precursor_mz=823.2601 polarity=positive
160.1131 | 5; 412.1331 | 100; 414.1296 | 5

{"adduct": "[2M+H]+", "neutral_mass": "411.1253", "formula": "C21H21N3O4S", "rdbe": "13", "smiles": "Cc1ccc(N2CCCC(NS(=O)(=O)c3ccccc3-c3ccno3)C2=O)cc1", "instrument": "Bruker timsTOF Pro 2", "collision_energy": "40 eV", "ccs": "268.9"}
